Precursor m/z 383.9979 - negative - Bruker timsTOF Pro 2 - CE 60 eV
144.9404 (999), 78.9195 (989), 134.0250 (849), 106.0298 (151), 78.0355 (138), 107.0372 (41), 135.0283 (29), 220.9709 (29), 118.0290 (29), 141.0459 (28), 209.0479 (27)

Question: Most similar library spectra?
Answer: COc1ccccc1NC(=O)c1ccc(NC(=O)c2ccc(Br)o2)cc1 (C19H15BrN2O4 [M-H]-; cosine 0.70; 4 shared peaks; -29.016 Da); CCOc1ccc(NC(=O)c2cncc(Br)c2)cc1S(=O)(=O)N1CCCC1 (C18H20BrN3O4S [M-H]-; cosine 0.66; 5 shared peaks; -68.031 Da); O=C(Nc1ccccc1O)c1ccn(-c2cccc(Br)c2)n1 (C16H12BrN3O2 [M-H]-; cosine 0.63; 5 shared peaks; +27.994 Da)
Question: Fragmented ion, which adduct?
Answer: [M-H]-
Question: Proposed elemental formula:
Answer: C17H12BrN3O3
Question: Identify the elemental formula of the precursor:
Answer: C17H11BrN3O3-
Question: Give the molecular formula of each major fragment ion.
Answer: 144.9404 C3H2BrN2-, 134.0250 C7H4NO2-, 106.0298 C6H4NO-, 78.9195 Br-, 78.0355 C5H4N-
Question: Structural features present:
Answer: amide, benzene ring, pyrazole, aryl bromide
Question: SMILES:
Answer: c1ccc(-n2cc(Br)cn2)cc1C(=O)Nc1ccc2c(c1)OCO2
